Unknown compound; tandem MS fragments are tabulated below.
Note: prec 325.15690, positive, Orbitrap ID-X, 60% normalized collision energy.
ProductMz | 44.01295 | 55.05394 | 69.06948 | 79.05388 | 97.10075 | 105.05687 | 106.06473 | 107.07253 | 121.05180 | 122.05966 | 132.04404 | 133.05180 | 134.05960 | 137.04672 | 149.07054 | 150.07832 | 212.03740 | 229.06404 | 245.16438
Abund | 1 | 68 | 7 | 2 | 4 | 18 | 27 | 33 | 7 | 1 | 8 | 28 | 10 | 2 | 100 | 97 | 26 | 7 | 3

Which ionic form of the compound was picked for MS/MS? [M+H]+. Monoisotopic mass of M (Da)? 324.1508. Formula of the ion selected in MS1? C16H25N2O3S+. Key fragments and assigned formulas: 150.07832 C8H10N2O+; 149.07054 C8H9N2O+; 133.05180 C8H7NO+; 107.07253 C7H9N+; 55.05394 C4H7+. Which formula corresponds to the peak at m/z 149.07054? C8H9N2O+. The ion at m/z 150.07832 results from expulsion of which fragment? C8H15O2S. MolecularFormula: C16H24N2O3S. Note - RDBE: 6. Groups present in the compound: amide; aniline nitrogen; sulfonamide; benzene ring. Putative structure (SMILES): CN(c1ccc(C(=O)NC2CCCCCC2)cc1)S(C)(=O)=O.
